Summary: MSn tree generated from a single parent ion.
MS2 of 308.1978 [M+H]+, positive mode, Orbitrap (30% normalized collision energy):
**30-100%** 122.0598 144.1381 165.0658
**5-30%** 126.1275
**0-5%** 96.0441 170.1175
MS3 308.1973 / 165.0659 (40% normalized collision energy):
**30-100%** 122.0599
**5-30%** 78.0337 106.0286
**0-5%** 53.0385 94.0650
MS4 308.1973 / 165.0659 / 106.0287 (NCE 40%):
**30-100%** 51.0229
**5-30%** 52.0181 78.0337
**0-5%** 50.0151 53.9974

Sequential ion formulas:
C16H26N3O3+, minus C8H17NO gives C8H9N2O2+, minus C2H5NO gives C6H4NO+
{"formula": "C16H25N3O3", "smiles": "COc1ccc(CNC(=O)N2CCC(O)CC(C)(C)C2)nc1"}
